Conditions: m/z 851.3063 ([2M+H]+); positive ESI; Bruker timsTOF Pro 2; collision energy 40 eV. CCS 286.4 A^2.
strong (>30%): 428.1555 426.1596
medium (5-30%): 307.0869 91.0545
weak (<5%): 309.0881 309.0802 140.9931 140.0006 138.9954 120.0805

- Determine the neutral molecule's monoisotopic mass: 425.1506
- What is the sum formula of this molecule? C23H24ClN3O3
- Diagnostic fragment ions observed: 91.0545 = benzyl/tropylium
- Structure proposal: O=C1CC(C(=O)N2CCN(C(=O)c3ccccc3Cl)CC2)CN1Cc1ccccc1
